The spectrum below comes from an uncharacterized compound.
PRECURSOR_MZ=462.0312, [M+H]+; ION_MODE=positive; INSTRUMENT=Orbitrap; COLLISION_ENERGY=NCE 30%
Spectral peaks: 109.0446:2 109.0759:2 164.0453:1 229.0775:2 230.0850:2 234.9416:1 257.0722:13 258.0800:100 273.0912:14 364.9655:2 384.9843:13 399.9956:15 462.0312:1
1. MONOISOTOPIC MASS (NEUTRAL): 461.0248
2. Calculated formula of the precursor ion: C16H18FIN3O4+
3. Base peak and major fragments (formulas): 399.9956 C14H12FIN3O2+; 384.9843 C14H11FIN2O2+; 258.0800 C14H11FN2O2+; 257.0722 C14H10FN2O2+
4. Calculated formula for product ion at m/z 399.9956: C14H12FIN3O2+
5. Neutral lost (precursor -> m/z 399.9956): C2H6O2
6. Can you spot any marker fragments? 109.0446 = fluorobenzyl
7. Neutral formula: C16H17FIN3O4
8. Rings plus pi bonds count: 9
9. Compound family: Pyridines and derivatives / Pyridinecarboxylic acids and derivatives
10. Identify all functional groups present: amide; alcohol; aniline nitrogen; benzene ring; pyridine; aryl fluoride
11. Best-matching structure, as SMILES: c1(Nc2ccc(I)cc2F)c(C(=O)NOCCO)cc(C)c(=O)n1C
